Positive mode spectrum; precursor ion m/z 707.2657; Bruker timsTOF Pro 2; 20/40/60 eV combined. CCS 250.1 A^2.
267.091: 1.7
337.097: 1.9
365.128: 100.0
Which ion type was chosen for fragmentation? [2M+Na]+
If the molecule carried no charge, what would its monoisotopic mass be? 342.1380
Composition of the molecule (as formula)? C19H19FN2O3
